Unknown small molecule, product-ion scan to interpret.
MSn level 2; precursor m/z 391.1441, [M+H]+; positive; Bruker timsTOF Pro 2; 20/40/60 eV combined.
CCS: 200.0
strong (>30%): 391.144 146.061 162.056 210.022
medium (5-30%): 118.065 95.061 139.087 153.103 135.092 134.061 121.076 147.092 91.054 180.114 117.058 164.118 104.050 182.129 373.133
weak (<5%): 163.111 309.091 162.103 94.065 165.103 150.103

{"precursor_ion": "C18H23N4O4S+", "formula": "C18H22N4O4S", "rdbe": "10", "groups": "lactam, alcohol, sulfonamide, benzene ring, pyrrolidine, pyrazole", "smiles": "Cn1cc(C2CN(S(=O)(=O)c3ccc4c(c3)CCC(=O)N4)CC2CO)cn1"}
